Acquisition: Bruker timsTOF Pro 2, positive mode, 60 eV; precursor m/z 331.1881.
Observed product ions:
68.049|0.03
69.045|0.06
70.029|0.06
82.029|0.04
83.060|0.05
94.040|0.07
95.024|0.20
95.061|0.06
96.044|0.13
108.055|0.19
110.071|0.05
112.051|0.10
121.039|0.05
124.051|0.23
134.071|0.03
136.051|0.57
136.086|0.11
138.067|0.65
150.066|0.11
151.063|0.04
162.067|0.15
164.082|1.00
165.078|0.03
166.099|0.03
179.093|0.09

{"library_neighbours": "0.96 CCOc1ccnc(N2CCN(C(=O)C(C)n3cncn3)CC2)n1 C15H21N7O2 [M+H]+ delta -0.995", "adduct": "[M+H]+", "candidate_formulas": "C16H22N6O2 (+1.2 ppm), C13H26ClF3N4 (+3.1 ppm), C11H23ClN10 (+3.8 ppm), C11H22F4N6O (+5.2 ppm), C24H23F (+7.4 ppm); 36 CHNOPSFCl formulas within 10 ppm", "formula": "C16H22N6O2", "rdbe": "9", "smiles": "c1(OCC)ccnc(N2CCN(C(=O)C(C)n3ccnc3)CC2)n1", "name": "1-[4-(4-ethoxypyrimidin-2-yl)piperazin-1-yl]-2-(1H-imidazol-1-yl)propan-1-one"}
